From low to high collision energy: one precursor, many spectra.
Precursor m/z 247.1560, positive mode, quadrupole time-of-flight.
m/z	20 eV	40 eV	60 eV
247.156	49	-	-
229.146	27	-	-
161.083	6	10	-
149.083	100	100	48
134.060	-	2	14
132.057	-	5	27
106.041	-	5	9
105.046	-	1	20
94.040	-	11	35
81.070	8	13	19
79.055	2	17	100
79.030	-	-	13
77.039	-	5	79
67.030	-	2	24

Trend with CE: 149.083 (C7H9N4+) dominant early, 79.055 (C6H7+) dominant late.
ADDUCT: [M+H]+
FORMULA: C13H18N4O
NAME: 2-ethyl-6-({1-[1-(hydroxymethyl)cyclopropyl]ethyl}amino)pyrimidine-4-carbonitrile
SMILES: CCc1nc(C#N)cc(NC(C)C2(CO)CC2)n1
